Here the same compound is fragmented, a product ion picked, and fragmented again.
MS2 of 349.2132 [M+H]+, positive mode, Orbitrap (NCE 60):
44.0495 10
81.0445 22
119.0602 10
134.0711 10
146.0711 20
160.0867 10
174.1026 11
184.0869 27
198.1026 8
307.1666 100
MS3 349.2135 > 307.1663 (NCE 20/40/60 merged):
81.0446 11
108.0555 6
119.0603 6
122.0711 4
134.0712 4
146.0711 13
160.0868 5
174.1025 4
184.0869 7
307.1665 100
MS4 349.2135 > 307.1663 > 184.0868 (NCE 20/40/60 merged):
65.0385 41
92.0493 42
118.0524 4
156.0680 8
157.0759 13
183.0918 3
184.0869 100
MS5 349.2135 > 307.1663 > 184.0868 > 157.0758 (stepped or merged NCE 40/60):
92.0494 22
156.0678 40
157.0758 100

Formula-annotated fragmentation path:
C20H25N6+ -(C3H6)-> C17H19N6+ -(C6H9N3)-> C11H10N3+ -(CHN)-> C10H9N2+
Molecular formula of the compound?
C20H24N6
Which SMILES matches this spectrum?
CC(C)n1c(N2CC3CN(c4ccncn4)CC3C2)nc2ccccc21
